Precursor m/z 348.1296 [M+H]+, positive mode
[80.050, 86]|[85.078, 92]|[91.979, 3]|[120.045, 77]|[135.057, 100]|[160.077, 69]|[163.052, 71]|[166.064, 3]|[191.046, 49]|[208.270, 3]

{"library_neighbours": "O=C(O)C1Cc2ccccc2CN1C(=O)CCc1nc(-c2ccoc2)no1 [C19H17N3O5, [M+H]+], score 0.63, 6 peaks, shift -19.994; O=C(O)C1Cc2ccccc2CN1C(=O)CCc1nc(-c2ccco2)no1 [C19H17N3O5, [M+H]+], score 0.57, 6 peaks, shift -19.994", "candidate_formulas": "C15H17N5O5 (-1.9 ppm), C11H24F2N3O3PS (-6.0 ppm), C18H19ClFN3O (+6.5 ppm), C9H19F2N5O7 (-8.4 ppm), C10H23FN3O7P (-9.9 ppm); 71 CHNOPSFCl formulas within 10 ppm", "formula": "C15H17N5O5", "precursor_ion": "C15H18N5O5+", "fragments": "135.057 C7H7N2O+; 85.078 C4H9N2+; 80.050 C5H6N+", "smiles": "Cc1occc1-c1cc(NC(=O)N2CCN(CC(N)=O)C(=O)C2)no1", "instrument": "Bruker timsTOF Pro 2", "collision_energy": "60 eV", "ccs": "249.7"}
